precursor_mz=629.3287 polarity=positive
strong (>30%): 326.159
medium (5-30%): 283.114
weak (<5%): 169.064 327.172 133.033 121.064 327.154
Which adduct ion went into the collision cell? [2M+Na]+
From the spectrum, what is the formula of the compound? C15H21N5O2
Assigned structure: CC(CCc1ccc(O)cc1)NC(=O)c1cn(CCN)nn1
So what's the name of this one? 1-(2-aminoethyl)-N-[4-(4-hydroxyphenyl)butan-2-yl]-1H-1,2,3-triazole-4-carboxamide
MS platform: Bruker timsTOF Pro 2
Collision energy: 60 eV
CCS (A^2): 249.1
